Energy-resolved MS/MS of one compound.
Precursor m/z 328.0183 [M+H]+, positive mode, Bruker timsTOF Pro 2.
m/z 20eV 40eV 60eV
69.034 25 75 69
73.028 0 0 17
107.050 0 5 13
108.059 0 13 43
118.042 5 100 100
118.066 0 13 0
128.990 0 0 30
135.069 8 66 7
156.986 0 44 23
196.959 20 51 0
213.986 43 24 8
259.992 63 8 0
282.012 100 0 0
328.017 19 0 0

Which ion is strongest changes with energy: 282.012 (C12H13BrNO2+) at the low end, 118.042 (C8H6O+) at the high end.
Identify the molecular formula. C13H14BrNO4
Molecule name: 2-(4-bromophenoxy)-3-(cyclopropylformamido)propanoic acid
Propose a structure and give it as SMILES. O=C(NCC(Oc1ccc(Br)cc1)C(=O)O)C1CC1
